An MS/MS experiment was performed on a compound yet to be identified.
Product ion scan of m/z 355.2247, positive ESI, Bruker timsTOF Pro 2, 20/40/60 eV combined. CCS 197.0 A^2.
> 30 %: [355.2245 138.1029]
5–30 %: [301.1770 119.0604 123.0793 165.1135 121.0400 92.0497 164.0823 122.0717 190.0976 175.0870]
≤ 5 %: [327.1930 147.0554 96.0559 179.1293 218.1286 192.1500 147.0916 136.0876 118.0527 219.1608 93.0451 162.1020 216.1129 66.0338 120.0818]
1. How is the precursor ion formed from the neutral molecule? [M+H]+
2. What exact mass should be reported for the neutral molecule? 354.2168
3. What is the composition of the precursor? C19H27N6O+
4. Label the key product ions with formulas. 301.1770 C15H21N6O+, 190.0976 C10H12N3O+, 165.1135 C8H13N4+, 164.0823 C8H10N3O+, 138.1029 C7H12N3+, 122.0717 C6H8N3+, 121.0400 C6H5N2O+, 119.0604 C7H7N2+
5. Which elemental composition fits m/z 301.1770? C15H21N6O+
6. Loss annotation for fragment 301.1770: C4H6
7. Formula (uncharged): C19H26N6O
8. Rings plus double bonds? 10
9. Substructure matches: amide, aniline nitrogen, pyridine
10. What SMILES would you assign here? CC(C)c1nnc2n1CCN(C(=O)c1ccnc(NC3CCC3)c1)C2C
